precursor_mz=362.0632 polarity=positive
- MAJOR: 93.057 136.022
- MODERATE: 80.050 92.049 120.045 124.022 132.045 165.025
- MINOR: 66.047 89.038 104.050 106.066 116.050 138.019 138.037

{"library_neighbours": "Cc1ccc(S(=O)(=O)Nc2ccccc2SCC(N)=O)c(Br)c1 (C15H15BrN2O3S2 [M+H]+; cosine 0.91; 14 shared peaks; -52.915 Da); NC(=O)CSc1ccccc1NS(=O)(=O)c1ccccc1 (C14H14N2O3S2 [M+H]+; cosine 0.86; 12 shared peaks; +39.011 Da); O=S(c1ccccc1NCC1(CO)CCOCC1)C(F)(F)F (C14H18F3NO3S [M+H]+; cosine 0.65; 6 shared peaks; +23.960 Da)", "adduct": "[M+H]+", "neutral_mass": "361.0555", "formula": "C16H15N3O3S2", "precursor_ion": "C16H16N3O3S2+", "smiles": "Cc1cc(C#N)ccc1S(=O)(=O)Nc1ccccc1SCC(N)=O", "instrument": "Bruker timsTOF Pro 2", "collision_energy": "60 eV", "ccs": "182.1"}
